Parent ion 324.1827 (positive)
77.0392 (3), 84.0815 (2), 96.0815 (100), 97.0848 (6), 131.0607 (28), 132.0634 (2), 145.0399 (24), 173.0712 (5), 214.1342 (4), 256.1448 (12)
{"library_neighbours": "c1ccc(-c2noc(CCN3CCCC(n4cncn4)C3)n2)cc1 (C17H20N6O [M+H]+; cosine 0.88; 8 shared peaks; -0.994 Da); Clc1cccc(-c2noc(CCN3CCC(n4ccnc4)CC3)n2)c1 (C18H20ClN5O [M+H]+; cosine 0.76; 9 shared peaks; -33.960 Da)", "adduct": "[M+H]+", "formula": "C18H21N5O", "smiles": "c1ccc(-c2noc(CCN3CCCC(n4ccnc4)C3)n2)cc1", "instrument": "Bruker timsTOF Pro 2", "collision_energy": "40 eV", "ccs": "171.4"}
